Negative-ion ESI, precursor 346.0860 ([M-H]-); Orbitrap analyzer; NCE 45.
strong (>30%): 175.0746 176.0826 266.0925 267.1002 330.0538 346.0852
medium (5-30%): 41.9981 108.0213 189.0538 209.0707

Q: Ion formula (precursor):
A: C16H16N3O4S-
Q: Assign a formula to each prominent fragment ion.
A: 330.0538 C15H12N3O4S-, 176.0826 C9H10N3O-, 175.0746 C9H9N3O-, 41.9981 CNO-
Q: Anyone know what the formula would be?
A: C16H17N3O4S
Q: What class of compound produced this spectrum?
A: Organoheterocyclic compounds > Diazanaphthalenes > Benzodiazines
Q: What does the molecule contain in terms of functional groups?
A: methoxy; aniline nitrogen; sulfonamide; urea; benzene ring
Q: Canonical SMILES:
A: COc1ccccc1S(=O)(=O)Nc1ccc2c(c1)CN(C)C(=O)N2
Q: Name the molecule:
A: PFI-1
